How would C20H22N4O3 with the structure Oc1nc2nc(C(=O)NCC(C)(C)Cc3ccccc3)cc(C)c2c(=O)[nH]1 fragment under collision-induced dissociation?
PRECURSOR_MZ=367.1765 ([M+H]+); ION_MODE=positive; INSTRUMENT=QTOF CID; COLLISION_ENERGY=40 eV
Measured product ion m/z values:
204.041:100 203.057:4 186.030:7 176.046:3 105.071:11 91.055:22
